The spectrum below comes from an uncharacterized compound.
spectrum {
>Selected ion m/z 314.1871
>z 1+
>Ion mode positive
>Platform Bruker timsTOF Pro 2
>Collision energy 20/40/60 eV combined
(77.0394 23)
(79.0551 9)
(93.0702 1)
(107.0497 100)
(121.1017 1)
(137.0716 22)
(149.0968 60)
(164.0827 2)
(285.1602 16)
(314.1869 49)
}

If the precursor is [M+H]+, then M = 314.1871 - 1.0073 = 313.1798 Da.
Formula: C18H23N3O2, +2.5 ppm, RDBE 9 (one of 25 candidates at 10 ppm).
Assign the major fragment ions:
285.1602 C17H21N2O2+, loss of CH3N
149.0968 C10H13O+, loss of C8H11N3O
137.0716 C7H9N2O+, loss of C11H15NO
107.0497 C7H7O+, loss of C11H17N3O
79.0551 C6H7+, loss of C12H17N3O2
77.0394 C6H5+, loss of C12H19N3O2; phenyl
Bond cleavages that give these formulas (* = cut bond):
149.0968 *Cc1cccc(OC(C)C)c1
107.0497 *Cc1cccc(O*)c1
79.0551 *c1cccc(*)c1
77.0394 *c1cccc(*)c1
The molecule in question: 3-{[3-(propan-2-yloxy)phenyl]methyl}-3H,4H,5H,6H,7H,8H,9H-pyrimido[4,5-d]azepin-4-one (C18H23N3O2), SMILES CC(C)Oc1cccc(Cn2cnc3c(c2=O)CCNCC3)c1.
